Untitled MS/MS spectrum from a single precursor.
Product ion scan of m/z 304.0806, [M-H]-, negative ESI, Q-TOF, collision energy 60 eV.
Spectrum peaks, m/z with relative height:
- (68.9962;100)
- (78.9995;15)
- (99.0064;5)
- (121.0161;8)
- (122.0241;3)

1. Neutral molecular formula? C13H14F3NO4
2. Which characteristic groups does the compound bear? amide, benzene ring, trifluoromethyl
3. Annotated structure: O=C(CCOCC(F)(F)F)Nc1ccc2c(c1)OCCO2
